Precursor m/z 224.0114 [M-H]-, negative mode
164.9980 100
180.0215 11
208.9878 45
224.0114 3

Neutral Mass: 225.0193
Formula: C10H8ClNO3
Smiles: COc1cc2c(C(=O)O)c[nH]c2cc1Cl
Name: 6-chloro-5-methoxy-1H-indole-3-carboxylic acid
Instrument: Orbitrap ID-X
Collision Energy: NCE 30
